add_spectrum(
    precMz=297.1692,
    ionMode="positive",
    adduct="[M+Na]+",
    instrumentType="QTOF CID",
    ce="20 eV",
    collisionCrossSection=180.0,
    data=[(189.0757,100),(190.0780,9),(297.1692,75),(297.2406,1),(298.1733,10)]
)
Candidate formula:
C15H22N4O
Major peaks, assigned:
189.0757 C7H10N4NaO+
Unsaturation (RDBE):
7
Which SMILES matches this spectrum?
CCn1nc(C)c(C(=O)N2CC3(CCC3)C2C2CC2)n1
